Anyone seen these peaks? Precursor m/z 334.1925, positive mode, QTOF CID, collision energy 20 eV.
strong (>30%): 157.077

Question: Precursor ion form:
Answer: [M+H]+
Question: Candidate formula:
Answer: C21H23N3O
Question: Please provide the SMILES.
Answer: c1ccc(-c2n[nH]cc2CNCC2CCOC2c2ccccc2)cc1
